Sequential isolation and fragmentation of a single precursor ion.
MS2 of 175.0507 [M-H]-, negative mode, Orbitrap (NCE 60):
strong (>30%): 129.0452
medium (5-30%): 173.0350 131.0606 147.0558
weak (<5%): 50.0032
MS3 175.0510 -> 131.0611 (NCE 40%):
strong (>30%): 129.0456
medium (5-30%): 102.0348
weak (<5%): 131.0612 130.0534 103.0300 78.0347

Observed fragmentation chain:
C9H7N2O2- -(CO2)-> C8H7N2-
What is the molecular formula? C9H8N2O2. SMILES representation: O=C(O)Cc1c[nH]c2cnccc12.
